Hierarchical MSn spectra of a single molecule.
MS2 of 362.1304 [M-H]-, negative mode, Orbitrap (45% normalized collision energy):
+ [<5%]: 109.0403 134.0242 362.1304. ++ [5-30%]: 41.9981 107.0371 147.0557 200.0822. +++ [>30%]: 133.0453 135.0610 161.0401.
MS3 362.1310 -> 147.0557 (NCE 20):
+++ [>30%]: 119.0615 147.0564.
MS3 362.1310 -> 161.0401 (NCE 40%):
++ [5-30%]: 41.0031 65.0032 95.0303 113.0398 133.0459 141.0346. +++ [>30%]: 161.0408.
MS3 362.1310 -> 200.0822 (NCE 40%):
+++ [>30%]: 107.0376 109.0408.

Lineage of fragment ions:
C21H17FN3O2- -(C10H7FO)-> C11H10N3O-
{"formula": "C21H18FN3O2", "smiles": "Cc1ccnc(Oc2ccc(NC(=O)C3CC3c3ccc(F)cc3)cc2)n1"}
